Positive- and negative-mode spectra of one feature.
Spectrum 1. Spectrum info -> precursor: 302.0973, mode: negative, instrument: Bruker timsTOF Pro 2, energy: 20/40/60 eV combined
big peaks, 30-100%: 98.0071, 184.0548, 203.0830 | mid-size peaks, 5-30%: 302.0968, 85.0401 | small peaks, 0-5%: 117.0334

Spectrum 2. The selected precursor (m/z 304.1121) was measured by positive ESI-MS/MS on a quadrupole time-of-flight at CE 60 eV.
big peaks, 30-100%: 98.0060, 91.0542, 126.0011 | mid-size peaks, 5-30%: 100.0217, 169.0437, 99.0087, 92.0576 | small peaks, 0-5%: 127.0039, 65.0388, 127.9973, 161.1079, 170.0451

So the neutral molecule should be 303.1046 from 302.0973 as [M-H]-; 303.1048 from 304.1121 as [M+H]+.
Deduce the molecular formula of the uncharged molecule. C15H17N3O2S
Can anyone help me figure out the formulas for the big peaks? from the [M+H]+ precursor, 169.0437 C7H9N2OS+; 126.0011 C5H4NOS+; 100.0217 C4H6NS+; 98.0060 C4H4NS+; 91.0542 C7H7+
Chemical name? N-{2-[(2-methyl-1,3-thiazol-5-yl)formamido]ethyl}-2-phenylacetamide
Translate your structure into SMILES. Cc1ncc(C(=O)NCCNC(=O)Cc2ccccc2)s1
